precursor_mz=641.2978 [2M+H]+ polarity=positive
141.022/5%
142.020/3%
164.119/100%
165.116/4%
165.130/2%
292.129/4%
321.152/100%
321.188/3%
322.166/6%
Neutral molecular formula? C16H18F2N4O. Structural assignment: O=C(NCCc1nnc2n1CCCCC2)c1cc(F)ccc1F. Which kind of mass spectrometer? Bruker timsTOF Pro 2. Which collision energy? 60 eV. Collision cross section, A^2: 238.6.
